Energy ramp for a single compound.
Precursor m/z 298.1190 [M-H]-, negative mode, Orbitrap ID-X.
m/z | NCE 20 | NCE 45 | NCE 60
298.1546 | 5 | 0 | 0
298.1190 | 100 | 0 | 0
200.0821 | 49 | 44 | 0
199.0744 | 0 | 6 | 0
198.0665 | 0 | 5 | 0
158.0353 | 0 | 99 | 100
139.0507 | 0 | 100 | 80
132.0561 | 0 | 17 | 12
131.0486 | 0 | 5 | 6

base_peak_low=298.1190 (C16H16N3O3-); base_peak_high=158.0353 (C8H4N3O-)
Main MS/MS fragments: 200.0821 C11H10N3O-; 158.0353 C8H4N3O-; 139.0507 C6H7N2O2-; 132.0561 C7H6N3-. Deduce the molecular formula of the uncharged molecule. C16H17N3O3. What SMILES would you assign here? O=C(Nc1cccc(-c2noc(C3CCCO3)n2)c1)C1CC1.
